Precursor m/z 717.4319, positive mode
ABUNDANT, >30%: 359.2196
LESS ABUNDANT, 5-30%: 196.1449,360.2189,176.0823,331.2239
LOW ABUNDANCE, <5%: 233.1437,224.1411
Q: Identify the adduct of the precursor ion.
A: [2M+H]+
Q: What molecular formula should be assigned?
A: C18H26N6O2
Q: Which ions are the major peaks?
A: 359.2196 C18H27N6O2+, 331.2239 C17H27N6O+, 196.1449 C10H18N3O+, 176.0823 C9H10N3O+
Q: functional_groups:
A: tertiary amine, urea, piperidine, pyrazole
Q: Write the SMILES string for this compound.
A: Cc1c(-c2cc(CN3CCC4C(C3)NC(=O)N4C(C)C)on2)cnn1C
Q: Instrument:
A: Bruker timsTOF Pro 2
Q: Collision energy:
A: 40 eV
Q: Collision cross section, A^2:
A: 253.6
